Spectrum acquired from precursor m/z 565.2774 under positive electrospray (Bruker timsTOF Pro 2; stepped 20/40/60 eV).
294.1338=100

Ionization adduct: [2M+Na]+. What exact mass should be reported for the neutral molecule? 271.1433. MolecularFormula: C14H17N5O. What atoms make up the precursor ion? C28H34N10NaO2+.
